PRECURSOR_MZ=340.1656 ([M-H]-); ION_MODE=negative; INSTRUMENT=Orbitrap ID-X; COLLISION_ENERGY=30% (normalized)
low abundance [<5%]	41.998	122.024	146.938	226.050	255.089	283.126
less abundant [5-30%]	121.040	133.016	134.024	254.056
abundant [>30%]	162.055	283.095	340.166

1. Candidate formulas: C13H24N7O2P (-0.1 ppm), C17H25F2N3S (-2.5 ppm), C19H23N3O3 (-3.1 ppm); 19 CHNOPSFCl formulas within 5 ppm
2. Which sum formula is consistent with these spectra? C19H23N3O3
3. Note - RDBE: 10
4. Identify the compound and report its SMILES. CCCCOc1ccc(C=NNC(=O)c2cccnc2)cc1OCC
